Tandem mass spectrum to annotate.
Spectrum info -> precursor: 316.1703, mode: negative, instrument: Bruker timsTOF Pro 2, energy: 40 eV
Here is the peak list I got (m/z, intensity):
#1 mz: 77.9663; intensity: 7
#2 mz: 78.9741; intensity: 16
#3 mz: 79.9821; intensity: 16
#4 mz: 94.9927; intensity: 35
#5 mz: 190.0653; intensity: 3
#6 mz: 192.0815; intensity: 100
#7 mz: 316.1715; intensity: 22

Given [M-H]-, one obtains M = 316.1703 + 1.0073 = 317.1776 Da.
Even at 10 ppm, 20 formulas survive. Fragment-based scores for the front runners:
C12H21F2N7O 0.0 ppm, 78%
C14H24F5NO -0.7 ppm, 58%
C14H27N3O3S +0.8 ppm, 100%
C22H23NO -1.2 ppm, 58%
C10H26F2N5O2P -5.2 ppm, 61%
m/z 79.9821 fits H2NO2S- from C14H27N3O3S but has no sub-formula in C12H21F2N7O.
Top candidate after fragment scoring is C14H27N3O3S at +0.8 ppm with RDBE 3.
Key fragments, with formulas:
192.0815 C6H14N3O2S-, loss of C8H12O
94.9927 H3N2O2S-, loss of C14H23NO
79.9821 H2NO2S-, loss of C14H24N2O
78.9741 HNO2S-, loss of C14H25N2O
77.9663 NO2S-, loss of C14H26N2O
Final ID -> CC1(C)C(C(=O)N2CCCC(CNS(N)(=O)=O)C2)C1(C)C | C14H27N3O3S
